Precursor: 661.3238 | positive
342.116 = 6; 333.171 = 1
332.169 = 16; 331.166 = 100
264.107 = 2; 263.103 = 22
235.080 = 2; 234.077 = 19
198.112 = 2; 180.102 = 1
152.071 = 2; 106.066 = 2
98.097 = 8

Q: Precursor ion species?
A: [2M+H]+
Q: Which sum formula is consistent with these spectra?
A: C18H22N2O4
Q: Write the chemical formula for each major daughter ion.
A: 331.166 C18H23N2O4+; 263.103 C13H15N2O4+; 234.077 C12H12NO4+; 98.097 C6H12N+
Q: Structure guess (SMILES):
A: C1(C(=O)N(CC(=O)O)c2ccccc2)CC(=O)N(C2CCCC2)C1
Q: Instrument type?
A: Bruker timsTOF Pro 2
Q: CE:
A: 40 eV
Q: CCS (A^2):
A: 248.3
